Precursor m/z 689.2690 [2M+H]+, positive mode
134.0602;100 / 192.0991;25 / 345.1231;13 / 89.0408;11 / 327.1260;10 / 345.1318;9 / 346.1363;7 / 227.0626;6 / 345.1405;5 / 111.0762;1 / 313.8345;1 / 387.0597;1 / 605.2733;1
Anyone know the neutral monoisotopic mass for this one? 344.1292
Based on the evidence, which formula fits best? C19H21ClN2O2
Fragment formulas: 327.1260 C19H20ClN2O+; 134.0602 C8H8NO+
Elucidated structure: CC1COC(c2ccccc2Cl)CN1C(=O)c1ccc(CN)cc1
Putative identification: 1-{4-[2-(2-chlorophenyl)-5-methylmorpholine-4-carbonyl]phenyl}methanamine
Which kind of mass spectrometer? Bruker timsTOF Pro 2
Which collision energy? 60 eV
Collision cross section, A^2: 250.6
